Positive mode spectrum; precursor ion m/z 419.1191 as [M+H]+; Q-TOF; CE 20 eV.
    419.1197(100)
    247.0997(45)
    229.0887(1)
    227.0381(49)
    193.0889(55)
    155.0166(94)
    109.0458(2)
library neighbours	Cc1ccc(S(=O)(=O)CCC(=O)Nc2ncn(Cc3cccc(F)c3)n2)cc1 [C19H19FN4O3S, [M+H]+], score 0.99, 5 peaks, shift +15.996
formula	C19H19FN4O4S
groups	amide; sulfone; methoxy; benzene ring; aryl fluoride
smiles	COc1ccc(S(=O)(=O)CCC(=O)Nc2ncn(Cc3cccc(F)c3)n2)cc1
